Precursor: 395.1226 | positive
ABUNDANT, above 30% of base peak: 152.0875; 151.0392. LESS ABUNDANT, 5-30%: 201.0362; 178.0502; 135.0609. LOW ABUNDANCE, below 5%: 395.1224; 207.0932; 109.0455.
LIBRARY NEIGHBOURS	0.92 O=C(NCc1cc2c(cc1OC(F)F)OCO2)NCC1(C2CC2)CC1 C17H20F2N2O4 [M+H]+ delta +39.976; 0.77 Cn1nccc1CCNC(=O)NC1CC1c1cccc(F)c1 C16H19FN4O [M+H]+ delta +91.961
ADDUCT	[M+H]+
NEUTRAL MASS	394.1140
FORMULA	C19H17F3N2O4
FRAGMENTS	201.0362 C9H7F2O3+, 178.0502 C9H8NO3+, 152.0875 C9H11FN+, 151.0392 C8H7O3+, 135.0609 C9H8F+
SMILES	O=C(NCc1cc2c(cc1OC(F)F)OCO2)NC1CC1c1cccc(F)c1
INSTRUMENT	Bruker timsTOF Pro 2
COLLISION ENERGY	20 eV
CCS	187.4
